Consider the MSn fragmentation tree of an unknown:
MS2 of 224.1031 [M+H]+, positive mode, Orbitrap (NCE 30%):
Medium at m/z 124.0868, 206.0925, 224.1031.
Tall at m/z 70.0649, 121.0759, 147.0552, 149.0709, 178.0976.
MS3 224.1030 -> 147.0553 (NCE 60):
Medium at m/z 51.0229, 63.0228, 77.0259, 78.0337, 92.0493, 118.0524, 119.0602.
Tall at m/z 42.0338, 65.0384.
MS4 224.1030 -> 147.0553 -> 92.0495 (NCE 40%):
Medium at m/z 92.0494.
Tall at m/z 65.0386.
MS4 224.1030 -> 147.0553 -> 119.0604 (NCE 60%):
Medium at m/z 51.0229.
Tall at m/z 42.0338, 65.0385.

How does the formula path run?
C10H14N3O3+ -(C2H7NO2)-> C8H7N2O+ -(C2HNO)-> C6H6N+
C10H14N3O3+ -(C2H7NO2)-> C8H7N2O+ -(CO)-> C7H7N2+
Formula	C10H13N3O3
Smiles	CN1C(=O)CC(C(=O)O)C1c1cnn(C)c1
